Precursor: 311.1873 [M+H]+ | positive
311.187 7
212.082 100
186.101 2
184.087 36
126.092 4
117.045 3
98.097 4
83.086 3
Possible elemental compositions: C18H22N4O (+2.1 ppm), C10H26N6O3S (+4.2 ppm), C15H28F2O2S (+7.1 ppm), C15H32ClO2P (-9.1 ppm), C12H27ClN4O3 (+9.2 ppm); 24 CHNOPSFCl formulas within 10 ppm. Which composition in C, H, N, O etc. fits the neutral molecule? C18H22N4O. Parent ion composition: C18H23N4O+. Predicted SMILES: c1cc(C(=O)N2CCCCCC2)ccc1-c1nc(C2CC2)n[nH]1. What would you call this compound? 1-[4-(3-cyclopropyl-1H-1,2,4-triazol-5-yl)benzoyl]azepane. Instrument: Bruker timsTOF Pro 2. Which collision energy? 40 eV. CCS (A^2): 182.6.
